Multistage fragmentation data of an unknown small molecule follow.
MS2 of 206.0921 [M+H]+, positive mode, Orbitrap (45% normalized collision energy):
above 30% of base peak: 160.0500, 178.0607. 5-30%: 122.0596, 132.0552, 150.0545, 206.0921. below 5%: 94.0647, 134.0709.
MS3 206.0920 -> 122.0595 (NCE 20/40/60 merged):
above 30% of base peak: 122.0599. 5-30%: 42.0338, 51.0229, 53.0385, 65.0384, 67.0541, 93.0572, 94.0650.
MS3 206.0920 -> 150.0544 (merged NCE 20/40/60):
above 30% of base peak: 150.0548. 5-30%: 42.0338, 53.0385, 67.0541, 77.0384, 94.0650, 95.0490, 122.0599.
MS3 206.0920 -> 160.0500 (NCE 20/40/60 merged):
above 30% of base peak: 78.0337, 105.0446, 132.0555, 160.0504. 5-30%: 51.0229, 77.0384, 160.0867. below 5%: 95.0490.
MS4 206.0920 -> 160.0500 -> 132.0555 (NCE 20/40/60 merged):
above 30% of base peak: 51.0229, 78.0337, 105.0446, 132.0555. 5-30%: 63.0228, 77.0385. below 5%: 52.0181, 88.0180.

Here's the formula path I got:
C10H12N3O2+ -(C2H4N2)-> C8H8NO2+
C10H12N3O2+ -(C2H6O)-> C8H6N3O+ -(CO)-> C7H6N3+
formula	C10H11N3O2
smiles	CCn1ncc2cc(C(=O)O)c(C)nc21
